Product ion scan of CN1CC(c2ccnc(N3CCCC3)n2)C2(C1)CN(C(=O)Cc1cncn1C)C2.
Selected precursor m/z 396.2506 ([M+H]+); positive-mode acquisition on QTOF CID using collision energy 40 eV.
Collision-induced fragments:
95.061 2 C5H7N2+
123.056 11 C6H7N2O+
140.082 3 C6H10N3O+
164.120 3 C9H14N3+
176.120 2 C10H14N3+
185.095 3
200.119 100 C12H14N3+
202.135 6 C12H16N3+
214.135 41 C13H16N3+
217.144 3 C12H17N4+
226.133 4 C14H16N3+
231.161 7 C13H19N4+
243.124 36 C13H15N4O+
243.160 2 C14H19N4+
257.140 17 C14H17N4O+
257.177 5 C15H21N4+
300.183 64 C16H22N5O+
339.193 57 C18H23N6O+
353.209 17 C19H25N6O+
396.253 27 C21H30N7O+
CCS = 191.2
